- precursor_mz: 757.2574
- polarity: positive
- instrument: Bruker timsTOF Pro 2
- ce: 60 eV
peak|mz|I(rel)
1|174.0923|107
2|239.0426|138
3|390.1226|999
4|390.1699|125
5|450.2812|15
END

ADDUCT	[2M+Na]+
NEUTRAL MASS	367.1332
FORMULA	C20H18FN3O3
SMILES	Cc1nc(COc2ccccc2C(=O)N2CCCc3ccc(F)cc32)no1
